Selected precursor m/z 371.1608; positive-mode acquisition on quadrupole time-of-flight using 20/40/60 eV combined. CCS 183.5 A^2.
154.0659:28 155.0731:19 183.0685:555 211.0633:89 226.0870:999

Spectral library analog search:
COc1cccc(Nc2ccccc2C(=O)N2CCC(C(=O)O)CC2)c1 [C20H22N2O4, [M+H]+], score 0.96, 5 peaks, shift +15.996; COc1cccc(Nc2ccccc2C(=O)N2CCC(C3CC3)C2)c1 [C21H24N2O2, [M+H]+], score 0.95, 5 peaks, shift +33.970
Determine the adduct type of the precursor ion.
[M+H]+
Which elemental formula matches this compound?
C20H22N2O5
Which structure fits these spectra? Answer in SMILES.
c1(Nc2ccccc2C(=O)N2CCOC(CC(=O)O)C2)cccc(OC)c1
